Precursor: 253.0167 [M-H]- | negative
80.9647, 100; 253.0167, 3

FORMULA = C11H10O5S
PRECURSOR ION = C11H9O5S-
RDBE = 7
CLASS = Naphthalenes / Naphthoquinones
NAME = Menadione bisulfite
SMILES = CC1(S(=O)(=O)O)CC(=O)c2ccccc2C1=O
INSTRUMENT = Orbitrap ID-X
COLLISION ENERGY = NCE 20%
